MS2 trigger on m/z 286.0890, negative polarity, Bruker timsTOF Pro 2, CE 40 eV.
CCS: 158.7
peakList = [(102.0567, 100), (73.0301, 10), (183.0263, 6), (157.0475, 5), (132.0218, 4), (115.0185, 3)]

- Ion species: [M-H]-
- So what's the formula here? C13H15F2NO4
- SMILES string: C(C(=O)NCC(C)C(=O)O)c1ccc(OC(F)F)cc1
